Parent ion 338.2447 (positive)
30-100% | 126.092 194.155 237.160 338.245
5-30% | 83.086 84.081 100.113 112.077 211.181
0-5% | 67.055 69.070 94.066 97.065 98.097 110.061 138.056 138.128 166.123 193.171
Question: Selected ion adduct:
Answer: [M+H]+
Question: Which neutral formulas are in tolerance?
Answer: C18H31N3O3 (+2.6 ppm), C16H28FN7 (-4.7 ppm), C16H30F3N3O (+9.9 ppm); 16 CHNOPSFCl formulas within 10 ppm
Question: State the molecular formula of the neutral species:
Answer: C18H31N3O3
Question: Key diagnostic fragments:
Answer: 84.081 = tetrahydropyridinium (piperidine type)
Question: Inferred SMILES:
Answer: CC1CCN(C(=O)C2CCN(C(=O)NCC3CCCO3)CC2)CC1
Question: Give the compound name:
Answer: 4-(4-methylpiperidine-1-carbonyl)-N-[(oxolan-2-yl)methyl]piperidine-1-carboxamide
Question: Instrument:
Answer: Bruker timsTOF Pro 2
Question: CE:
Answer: stepped 20/40/60 eV
Question: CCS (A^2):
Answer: 182.7
